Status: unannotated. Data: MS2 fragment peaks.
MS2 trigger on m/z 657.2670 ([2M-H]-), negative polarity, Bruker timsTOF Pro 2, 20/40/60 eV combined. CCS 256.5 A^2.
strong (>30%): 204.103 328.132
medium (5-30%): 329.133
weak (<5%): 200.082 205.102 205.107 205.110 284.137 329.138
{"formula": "C17H19N3O4", "smiles": "O=C(O)Cn1ccc(NC(=O)c2ccc(OC3CCCC3)cc2)n1"}
